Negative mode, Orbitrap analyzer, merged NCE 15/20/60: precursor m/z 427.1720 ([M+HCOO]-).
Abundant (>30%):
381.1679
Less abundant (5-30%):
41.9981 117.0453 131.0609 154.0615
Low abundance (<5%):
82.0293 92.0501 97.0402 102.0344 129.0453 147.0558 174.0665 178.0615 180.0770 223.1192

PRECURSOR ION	C20H23N6O5-
NEUTRAL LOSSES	CH2O2 (formic acid from the adduct) to 381.1679
DIAGNOSTIC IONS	41.9981 = cyanate
FORMULA	C19H22N6O3
RDBE	12
GROUPS	amide, benzene ring, pyrrolidine, imidazole, pyrimidine
SMILES	Cn1c(N2CCC(NC(=O)Cn3cnc4ccccc43)C2)cc(=O)n(C)c1=O
